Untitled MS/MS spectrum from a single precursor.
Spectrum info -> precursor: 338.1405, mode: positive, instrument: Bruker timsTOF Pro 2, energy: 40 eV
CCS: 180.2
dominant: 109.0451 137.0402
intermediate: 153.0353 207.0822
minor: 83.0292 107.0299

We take [M+H]+, so the intact neutral weighs 338.1405 - 1.0073 = 337.1332 Da.
Within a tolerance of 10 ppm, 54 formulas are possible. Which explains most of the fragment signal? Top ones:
C18H16FN5O -2.0 ppm, 100%
C17H20FNO5 +2.0 ppm, 100%
C10H18ClF2N9 -2.8 ppm, 100%
Fragment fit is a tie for C17H20FNO5 and C18H16FN5O. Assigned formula C17H20FNO5 (+2.0 ppm, RDBE 8).
Major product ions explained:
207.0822 C12H12FO2+, loss of C5H9NO3
153.0353 C8H6FO2+, loss of C9H15NO3
137.0402 C8H6FO+, loss of C9H15NO4
109.0451 C7H6F+, loss of C10H15NO5; fluorobenzyl
Substructure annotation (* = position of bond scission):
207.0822 *C(=O)c1ccc(F)c(COCC2CC2)c1
153.0353 *OCc1cc(C(*)=O)ccc1F
109.0451 *Cc1cc(*)ccc1F
Candidate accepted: C1COCC(C(=O)O)N1C(=O)c1ccc(F)c(COCC2CC2)c1, C17H20FNO5.
